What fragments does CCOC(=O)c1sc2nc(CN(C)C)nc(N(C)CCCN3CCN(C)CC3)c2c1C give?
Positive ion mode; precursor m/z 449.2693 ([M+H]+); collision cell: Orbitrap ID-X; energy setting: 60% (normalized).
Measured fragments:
[58.0649, 100%][C3H8N+] [70.0649, 69%][C4H8N+] [113.1071, 49%][C6H13N2+] [141.1384, 25%][C8H17N2+] [252.0802, 12%][C11H14N3O2S+] [253.0643, 7%] [264.0802, 29%][C12H14N3O2S+] [292.1117, 15%][C14H18N3O2S+]
